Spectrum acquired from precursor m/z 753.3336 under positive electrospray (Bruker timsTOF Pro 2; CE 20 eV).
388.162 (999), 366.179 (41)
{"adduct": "[2M+Na]+", "formula": "C19H22F3N3O"}
